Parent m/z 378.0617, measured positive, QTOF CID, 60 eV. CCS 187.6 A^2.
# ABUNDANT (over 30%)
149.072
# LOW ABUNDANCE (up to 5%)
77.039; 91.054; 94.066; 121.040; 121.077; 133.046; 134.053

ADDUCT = [M+H]+
FORMULA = C17H17BrFN3O
SMILES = O=C(NC1CC1c1ccc(Br)c(F)c1)c1[nH]nc2c1CCCC2
